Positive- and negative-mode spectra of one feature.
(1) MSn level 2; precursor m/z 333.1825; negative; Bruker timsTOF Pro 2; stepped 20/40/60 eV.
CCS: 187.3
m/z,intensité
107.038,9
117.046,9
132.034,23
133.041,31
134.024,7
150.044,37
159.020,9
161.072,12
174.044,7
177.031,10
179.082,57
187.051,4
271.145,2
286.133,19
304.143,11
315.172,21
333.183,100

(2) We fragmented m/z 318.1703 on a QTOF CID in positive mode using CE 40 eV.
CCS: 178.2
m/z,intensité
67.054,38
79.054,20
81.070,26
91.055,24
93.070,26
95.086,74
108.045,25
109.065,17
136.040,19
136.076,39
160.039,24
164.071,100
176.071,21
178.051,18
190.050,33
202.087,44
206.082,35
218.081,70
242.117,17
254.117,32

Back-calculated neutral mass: 334.1898 from 333.1825 as [M-H]-, 334.1896 from 318.1703 as [M+H-NH3]+.
Which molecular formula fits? C18H26N2O4. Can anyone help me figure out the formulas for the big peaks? from the [M+H-NH3]+ precursor, 218.081 C12H12NO3+, 202.087 C12H12NO2+, 164.071 C9H10NO2+, 136.076 C8H10NO+, 95.086 C7H11+. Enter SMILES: CCOc1ccc(NC(=O)CCCC2CCOCC2)c(C(N)=O)c1.
